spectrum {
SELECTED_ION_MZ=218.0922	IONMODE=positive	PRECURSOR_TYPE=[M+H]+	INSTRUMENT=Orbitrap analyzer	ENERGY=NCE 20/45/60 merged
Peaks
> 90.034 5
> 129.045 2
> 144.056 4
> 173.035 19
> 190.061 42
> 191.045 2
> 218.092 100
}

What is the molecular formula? C11H11N3O2. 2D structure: CCNc1ncnc2cc(C(=O)O)ccc12.
